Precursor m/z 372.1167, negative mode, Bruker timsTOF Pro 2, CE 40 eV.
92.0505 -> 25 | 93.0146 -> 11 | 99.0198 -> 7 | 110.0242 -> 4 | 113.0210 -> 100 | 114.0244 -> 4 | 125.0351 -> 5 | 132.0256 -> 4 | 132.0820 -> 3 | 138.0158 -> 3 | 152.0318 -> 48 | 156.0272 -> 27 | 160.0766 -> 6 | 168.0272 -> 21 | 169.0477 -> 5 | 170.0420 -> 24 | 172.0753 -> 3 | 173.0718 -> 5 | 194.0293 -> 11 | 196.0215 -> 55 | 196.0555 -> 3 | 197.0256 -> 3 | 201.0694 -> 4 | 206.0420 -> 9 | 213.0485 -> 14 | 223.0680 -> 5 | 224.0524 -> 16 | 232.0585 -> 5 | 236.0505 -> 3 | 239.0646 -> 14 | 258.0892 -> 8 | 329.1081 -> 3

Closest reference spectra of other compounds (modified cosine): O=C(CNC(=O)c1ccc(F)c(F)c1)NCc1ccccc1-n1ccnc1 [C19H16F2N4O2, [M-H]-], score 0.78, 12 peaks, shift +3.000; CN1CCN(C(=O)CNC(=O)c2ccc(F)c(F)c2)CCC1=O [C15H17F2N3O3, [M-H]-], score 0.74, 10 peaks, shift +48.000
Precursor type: [M-H]-
Formulas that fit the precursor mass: C19H17F2N3O3 (+0.5 ppm), C18H22ClF2NO3 (-4.4 ppm), C10H25ClN7O2PS (+6.2 ppm), C9H20F5N5O3S (+8.8 ppm); 102 CHNOPSFCl formulas within 10 ppm
Which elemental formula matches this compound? C19H17F2N3O3
Contained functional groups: amide, lactam, benzene ring, aryl fluoride
Tentative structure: O=C(CNC(=O)c1ccc(F)c(F)c1)NC1CCN(c2ccccc2)C1=O
